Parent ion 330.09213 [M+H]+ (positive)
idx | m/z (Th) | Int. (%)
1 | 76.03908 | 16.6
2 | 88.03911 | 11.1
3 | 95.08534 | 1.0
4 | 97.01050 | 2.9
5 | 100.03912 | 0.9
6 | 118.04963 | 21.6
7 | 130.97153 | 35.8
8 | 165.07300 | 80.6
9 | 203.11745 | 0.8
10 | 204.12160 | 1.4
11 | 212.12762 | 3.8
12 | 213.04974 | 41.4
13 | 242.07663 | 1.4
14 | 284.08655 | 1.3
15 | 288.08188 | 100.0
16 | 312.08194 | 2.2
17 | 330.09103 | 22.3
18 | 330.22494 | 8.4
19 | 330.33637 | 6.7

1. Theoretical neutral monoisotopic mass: 329.0852
2. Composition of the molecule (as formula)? C15H20ClNO3S
3. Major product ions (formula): 288.08188 C13H19ClNO2S+; 213.04974 C11H14ClS+; 212.12762 C11H18NO3+; 165.07300 C10H13S+; 130.97153 C5H4ClS+; 118.04963 C4H8NO3+; 88.03911 C3H6NO2+; 76.03908 C2H6NO2+
4. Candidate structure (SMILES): CC(=O)N(CC(=O)O)CC1(c2ccc(Cl)s2)CCCCC1
5. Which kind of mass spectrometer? Orbitrap ID-X
6. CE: NCE 15
